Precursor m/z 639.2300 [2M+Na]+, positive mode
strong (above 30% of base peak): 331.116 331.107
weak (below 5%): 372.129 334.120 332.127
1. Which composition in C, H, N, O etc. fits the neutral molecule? C15H20N2O3S
2. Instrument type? Bruker timsTOF Pro 2
3. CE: 40 eV
4. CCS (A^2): 235.1
